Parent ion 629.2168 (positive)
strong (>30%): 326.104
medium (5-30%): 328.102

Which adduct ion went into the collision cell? [2M+Na]+. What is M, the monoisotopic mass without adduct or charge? 303.1140. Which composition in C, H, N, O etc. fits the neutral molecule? C13H21NO5S. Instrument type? Bruker timsTOF Pro 2. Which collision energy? stepped 20/40/60 eV. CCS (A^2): 233.1.
